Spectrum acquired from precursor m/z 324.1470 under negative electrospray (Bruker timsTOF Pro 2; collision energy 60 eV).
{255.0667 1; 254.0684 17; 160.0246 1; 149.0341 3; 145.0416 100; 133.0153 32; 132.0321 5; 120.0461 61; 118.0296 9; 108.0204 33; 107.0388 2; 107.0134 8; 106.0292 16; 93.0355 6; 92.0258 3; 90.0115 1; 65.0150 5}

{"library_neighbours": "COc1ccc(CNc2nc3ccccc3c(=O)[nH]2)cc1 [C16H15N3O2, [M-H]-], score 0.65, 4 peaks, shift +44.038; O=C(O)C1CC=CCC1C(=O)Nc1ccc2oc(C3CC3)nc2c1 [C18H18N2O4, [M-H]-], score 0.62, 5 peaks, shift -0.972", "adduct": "[M-H]-", "neutral_mass": "325.1539", "candidate_formulas": "C17H19N5O2 (+1.2 ppm), C14H23ClF3N3 (+3.1 ppm), C13H27NO6S (-5.0 ppm), C12H17F2N9 (-9.9 ppm); 30 CHNOPSFCl formulas within 10 ppm", "formula": "C17H19N5O2", "precursor_ion": "C17H18N5O2-", "smiles": "O=c1nc(NCc2ccc(OC3CCCC3)cc2)[nH]c2[nH]ncc12"}
